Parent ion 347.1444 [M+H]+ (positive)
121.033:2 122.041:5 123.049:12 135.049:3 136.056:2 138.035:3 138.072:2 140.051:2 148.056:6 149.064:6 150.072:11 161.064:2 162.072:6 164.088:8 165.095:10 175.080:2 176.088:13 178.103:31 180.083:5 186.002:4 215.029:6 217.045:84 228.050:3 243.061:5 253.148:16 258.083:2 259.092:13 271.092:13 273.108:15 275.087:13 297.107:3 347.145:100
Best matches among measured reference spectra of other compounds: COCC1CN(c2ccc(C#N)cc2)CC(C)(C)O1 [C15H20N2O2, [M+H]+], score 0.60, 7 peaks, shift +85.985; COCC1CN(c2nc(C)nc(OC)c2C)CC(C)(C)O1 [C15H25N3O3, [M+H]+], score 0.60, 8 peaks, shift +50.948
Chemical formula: C15H23FN2O4S
Fragment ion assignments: 275.087 C11H16FN2O3S+; 273.108 C12H18FN2O2S+; 271.092 C12H16FN2O2S+; 259.092 C11H16FN2O2S+; 253.148 C14H20FNO2+; 217.045 C8H10FN2O2S+; 178.103 C11H13FN+; 176.088 C11H11FN+
Number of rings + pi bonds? 5
Anyone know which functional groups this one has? methoxy; aniline nitrogen; sulfonamide; benzene ring; morpholine; aryl fluoride
Annotation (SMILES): CNS(=O)(=O)c1ccc(N2CC(COC)OC(C)(C)C2)c(F)c1
Instrument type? Bruker timsTOF Pro 2
Collision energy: 20/40/60 eV combined
CCS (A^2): 184.9
